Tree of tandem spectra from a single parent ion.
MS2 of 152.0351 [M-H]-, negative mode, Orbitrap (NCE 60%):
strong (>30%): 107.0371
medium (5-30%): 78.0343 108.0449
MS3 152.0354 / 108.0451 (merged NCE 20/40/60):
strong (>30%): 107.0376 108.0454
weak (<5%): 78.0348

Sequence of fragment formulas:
C7H6NO3-, minus CO2 gives C6H6NO-
formula: C7H7NO3
smiles: Nc1ccc(O)c(C(=O)O)c1
name: 5-Aminosalicylic acid
